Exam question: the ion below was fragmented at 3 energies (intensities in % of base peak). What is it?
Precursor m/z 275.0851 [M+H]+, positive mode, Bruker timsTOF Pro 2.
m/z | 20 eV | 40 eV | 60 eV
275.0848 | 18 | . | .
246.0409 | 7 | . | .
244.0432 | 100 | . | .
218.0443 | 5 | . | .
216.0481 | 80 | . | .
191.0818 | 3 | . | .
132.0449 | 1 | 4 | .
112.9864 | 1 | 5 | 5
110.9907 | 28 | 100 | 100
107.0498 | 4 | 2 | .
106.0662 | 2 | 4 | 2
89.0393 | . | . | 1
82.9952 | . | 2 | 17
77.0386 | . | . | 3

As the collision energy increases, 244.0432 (C13H10NO2S+) gives way to 110.9907 (C5H3OS+) as the dominant ion.
Question: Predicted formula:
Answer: C14H14N2O2S
Question: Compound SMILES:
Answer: CNC(=O)Cc1ccc(NC(=O)c2cccs2)cc1
